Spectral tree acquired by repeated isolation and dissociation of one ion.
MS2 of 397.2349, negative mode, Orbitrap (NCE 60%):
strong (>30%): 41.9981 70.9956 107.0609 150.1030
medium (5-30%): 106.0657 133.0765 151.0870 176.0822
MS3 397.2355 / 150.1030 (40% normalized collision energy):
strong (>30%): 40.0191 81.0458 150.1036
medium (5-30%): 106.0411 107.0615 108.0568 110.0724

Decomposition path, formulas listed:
C21H29N6O2-, minus C13H17N3O2 gives C8H12N3-
Q: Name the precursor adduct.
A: [M-H]-
Q: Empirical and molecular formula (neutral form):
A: C21H30N6O2
Q: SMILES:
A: Cc1cc(N2CCN(C(=O)c3n[nH]c4c3CC(C)OC4C)CC2)nc(C(C)C)n1
